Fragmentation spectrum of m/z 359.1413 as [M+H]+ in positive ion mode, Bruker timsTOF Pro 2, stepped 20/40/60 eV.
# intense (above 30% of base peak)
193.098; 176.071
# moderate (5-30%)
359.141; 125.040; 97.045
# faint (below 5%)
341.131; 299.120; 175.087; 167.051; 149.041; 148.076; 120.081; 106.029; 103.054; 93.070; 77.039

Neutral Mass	358.1329
Fragments	299.120 C17H16FN2O2+, 148.076 C9H10NO+, 97.045 C6H6F+
Diagnostic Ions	77.039 = phenyl
Formula	C19H19FN2O4
Groups	carboxylic acid; amide; benzene ring; pyridine; aryl fluoride
Smiles	O=C(O)CC(NC(=O)c1cc2c([nH]c1=O)CCCC2)c1ccc(F)cc1
